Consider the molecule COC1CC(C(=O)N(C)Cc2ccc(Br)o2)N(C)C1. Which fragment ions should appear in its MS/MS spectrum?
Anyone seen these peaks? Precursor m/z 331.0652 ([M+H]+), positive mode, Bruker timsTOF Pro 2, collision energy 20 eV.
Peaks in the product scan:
114.092:100[C6H12NO+] 158.945:46[C5H4BrO+] 331.066:46[C13H20BrN2O3+] 171.113:11[C8H15N2O2+] 82.066:11[C5H8N+]
Collision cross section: 162.8
